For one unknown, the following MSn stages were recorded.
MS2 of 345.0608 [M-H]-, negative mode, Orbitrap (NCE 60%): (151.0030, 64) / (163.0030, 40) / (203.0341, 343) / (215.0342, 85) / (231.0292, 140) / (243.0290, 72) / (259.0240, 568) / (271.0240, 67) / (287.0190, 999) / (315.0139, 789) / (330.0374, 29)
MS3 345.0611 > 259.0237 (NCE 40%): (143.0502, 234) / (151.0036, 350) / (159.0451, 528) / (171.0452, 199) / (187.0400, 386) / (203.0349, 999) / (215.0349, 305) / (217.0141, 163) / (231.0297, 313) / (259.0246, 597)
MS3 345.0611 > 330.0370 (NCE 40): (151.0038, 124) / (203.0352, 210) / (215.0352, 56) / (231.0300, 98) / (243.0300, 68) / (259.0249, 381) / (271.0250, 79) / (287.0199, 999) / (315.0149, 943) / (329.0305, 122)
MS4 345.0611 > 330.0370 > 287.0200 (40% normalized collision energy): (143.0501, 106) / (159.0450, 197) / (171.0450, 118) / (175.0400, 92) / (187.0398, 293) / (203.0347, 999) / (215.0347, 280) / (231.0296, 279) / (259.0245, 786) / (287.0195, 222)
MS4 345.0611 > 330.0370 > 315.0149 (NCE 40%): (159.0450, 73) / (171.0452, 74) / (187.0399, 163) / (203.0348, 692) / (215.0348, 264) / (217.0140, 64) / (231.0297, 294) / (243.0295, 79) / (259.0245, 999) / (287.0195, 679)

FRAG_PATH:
C17H13O8- -(CH3)-> C16H10O8- -(C2H3O)-> C14H7O7-
C17H13O8- -(CH3)-> C16H10O8- -(CH3)-> C15H7O8-
Deduce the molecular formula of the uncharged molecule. C17H14O8
Natural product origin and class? Shikimates and Phenylpropanoids / Flavonoids / Flavonols
Putative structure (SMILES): COc1cc(-c2oc3cc(O)cc(O)c3c(=O)c2O)cc(OC)c1O
Compound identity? Syringetin
Natural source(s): Pinus halepensis, Pinus brutia
